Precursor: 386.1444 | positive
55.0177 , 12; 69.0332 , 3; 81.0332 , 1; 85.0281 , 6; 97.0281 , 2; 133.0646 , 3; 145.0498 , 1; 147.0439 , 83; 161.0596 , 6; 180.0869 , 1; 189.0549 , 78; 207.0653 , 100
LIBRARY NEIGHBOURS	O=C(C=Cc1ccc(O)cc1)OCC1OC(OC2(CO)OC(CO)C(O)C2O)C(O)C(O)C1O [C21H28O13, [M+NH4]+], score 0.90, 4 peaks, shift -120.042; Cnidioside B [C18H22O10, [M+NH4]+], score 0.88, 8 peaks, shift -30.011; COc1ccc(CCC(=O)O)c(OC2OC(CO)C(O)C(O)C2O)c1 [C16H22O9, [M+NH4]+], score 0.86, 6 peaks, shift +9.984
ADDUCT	[M+NH4]+
FORMULA	C17H20O9
FRAGMENTS	207.0653 C11H11O4+, 189.0549 C11H9O3+, 161.0596 C10H9O2+, 147.0439 C9H7O2+, 133.0646 C9H9O+, 85.0281 C4H5O2+, 69.0332 C4H5O+, 55.0177 C3H3O+
SMILES	O=C(O)CCc1cc2ccoc2cc1OC1OC(CO)C(O)C(O)C1O
NAME	Cnidioside A
REPORTED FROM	Ruta graveolens
INSTRUMENT	Orbitrap ID-X
COLLISION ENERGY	merged NCE 15/20/60
